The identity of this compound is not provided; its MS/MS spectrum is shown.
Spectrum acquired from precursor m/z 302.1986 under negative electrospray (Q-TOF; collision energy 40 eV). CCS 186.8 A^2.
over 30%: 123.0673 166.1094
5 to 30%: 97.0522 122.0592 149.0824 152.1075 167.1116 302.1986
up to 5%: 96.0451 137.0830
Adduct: [M-H]-. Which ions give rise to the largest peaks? 166.1094 C7H12N5-, 152.1075 C9H14NO-, 149.0824 C7H9N4-, 123.0673 C5H7N4-, 122.0592 C7H8NO-. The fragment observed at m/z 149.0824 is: C7H9N4-. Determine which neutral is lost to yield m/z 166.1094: C9H12O. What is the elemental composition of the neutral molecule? C16H25N5O. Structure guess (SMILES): Cc1n[nH]c(N2CCN(C(=O)CC3CC4CCC3C4)CC2)n1.
